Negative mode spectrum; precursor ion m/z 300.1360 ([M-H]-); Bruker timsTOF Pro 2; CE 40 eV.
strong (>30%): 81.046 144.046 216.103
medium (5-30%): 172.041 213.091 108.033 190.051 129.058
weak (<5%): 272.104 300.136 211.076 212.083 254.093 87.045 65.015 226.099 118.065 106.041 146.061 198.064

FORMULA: C16H19N3O3
SMILES: CCOC(=O)CCc1ccc(NC(=O)c2cc(C)n[nH]2)cc1
NAME: ethyl 3-[4-(3-methyl-1H-pyrazole-5-amido)phenyl]propanoate
